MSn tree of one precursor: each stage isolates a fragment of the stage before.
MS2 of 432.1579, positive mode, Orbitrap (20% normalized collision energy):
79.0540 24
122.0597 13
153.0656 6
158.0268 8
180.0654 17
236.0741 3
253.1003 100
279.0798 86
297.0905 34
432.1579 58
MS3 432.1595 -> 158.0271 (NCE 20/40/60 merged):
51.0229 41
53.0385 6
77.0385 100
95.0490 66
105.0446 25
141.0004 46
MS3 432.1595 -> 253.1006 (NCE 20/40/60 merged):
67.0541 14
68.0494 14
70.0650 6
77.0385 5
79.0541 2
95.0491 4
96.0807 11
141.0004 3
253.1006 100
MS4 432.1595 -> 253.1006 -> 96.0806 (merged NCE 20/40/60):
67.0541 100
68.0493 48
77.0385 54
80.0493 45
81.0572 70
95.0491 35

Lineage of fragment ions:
C21H26N3O5S+ -(C15H18N2O3)-> C6H8NO2S+
C21H26N3O5S+ -(C9H9NO3)-> C12H17N2O2S+ -(C6H7NO2S)-> C6H10N+
What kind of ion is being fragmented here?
[M+H]+
Which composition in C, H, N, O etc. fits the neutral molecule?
C21H25N3O5S
Assigned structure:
COc1cc(NC(=O)N2CC3CC2CC3NS(=O)(=O)c2ccccc2)cc(OC)c1
